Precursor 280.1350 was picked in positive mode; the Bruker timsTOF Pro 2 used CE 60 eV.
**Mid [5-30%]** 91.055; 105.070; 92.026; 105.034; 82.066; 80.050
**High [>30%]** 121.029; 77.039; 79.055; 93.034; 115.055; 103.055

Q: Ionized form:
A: [M+H]+
Q: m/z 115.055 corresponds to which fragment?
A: C9H7+
Q: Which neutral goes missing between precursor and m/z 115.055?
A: C6H12FNO3
Q: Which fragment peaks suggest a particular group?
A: 105.034 = benzoyl, 77.039 = phenyl
Q: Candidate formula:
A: C15H18FNO3
Q: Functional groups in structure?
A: amide; alcohol; benzene ring; pyrrolidine
Q: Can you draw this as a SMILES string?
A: C=CCOc1ccccc1C(=O)N1CCC(F)(CO)C1
Q: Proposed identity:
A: {3-fluoro-1-[2-(prop-2-en-1-yloxy)benzoyl]pyrrolidin-3-yl}methanol
